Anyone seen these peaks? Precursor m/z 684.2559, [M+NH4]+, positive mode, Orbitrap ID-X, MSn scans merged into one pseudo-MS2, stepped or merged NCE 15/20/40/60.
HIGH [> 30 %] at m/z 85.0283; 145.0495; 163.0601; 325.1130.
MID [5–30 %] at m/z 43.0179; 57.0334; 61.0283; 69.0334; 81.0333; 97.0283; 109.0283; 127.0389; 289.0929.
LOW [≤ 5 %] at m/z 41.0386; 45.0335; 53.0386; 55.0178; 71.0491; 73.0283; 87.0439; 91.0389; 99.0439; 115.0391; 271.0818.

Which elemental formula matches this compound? C24H42O21. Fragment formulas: 325.1130 C12H21O10+, 163.0601 C6H11O5+, 145.0495 C6H9O4+, 127.0389 C6H7O3+, 85.0283 C4H5O2+. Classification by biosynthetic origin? Carbohydrates; Saccharides; Polysaccharides. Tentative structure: OCC1OC(OCC2OC(OCC3OC(OCC4OC(O)C(O)C(O)C4O)C(O)C(O)C3O)C(O)C(O)C2O)C(O)C(O)C1O. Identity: Isomaltotetraose.
